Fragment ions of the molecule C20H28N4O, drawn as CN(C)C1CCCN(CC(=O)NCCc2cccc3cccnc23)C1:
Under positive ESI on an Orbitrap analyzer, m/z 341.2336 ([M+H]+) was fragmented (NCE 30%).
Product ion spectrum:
96.0807:11 <C6H10N+>
114.0913:23 <C6H12NO+>
124.0756:15 <C7H10NO+>
126.0548:4
141.1386:4 <C8H17N2+>
156.0806:100 <C11H10N+>
195.0916:5 <C13H11N2+>
296.1759:42 <C18H22N3O+>
